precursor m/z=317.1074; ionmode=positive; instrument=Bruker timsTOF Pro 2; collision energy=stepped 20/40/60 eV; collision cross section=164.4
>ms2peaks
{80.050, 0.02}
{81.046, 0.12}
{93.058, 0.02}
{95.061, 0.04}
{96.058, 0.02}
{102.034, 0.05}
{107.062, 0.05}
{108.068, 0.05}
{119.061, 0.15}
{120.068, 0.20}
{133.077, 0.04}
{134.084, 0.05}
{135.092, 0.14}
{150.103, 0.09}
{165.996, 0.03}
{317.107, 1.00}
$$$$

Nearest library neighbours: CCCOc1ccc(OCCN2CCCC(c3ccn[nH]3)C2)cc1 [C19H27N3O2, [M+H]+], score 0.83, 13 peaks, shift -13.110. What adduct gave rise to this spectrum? [M+H]+. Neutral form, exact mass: 316.0994. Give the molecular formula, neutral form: C15H16N4O2S. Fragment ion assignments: 150.103 C8H12N3+; 135.092 C8H11N2+; 120.068 C7H8N2+; 119.061 C7H7N2+; 108.068 C6H8N2+; 107.062 C6H7N2+; 102.034 C7H4N+; 81.046 C4H5N2+. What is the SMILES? N#Cc1ccccc1S(=O)(=O)N1CCCC(c2ccn[nH]2)C1.
